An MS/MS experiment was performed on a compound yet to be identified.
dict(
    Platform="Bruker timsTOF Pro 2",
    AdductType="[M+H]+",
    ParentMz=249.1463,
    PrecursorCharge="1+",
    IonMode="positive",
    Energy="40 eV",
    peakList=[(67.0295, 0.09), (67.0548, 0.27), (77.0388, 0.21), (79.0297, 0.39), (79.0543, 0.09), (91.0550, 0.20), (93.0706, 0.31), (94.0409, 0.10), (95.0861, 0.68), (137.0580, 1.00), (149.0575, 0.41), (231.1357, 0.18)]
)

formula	C11H16N6O
smiles	OC1(CNc2ccc3nnnn3n2)CCCCC1
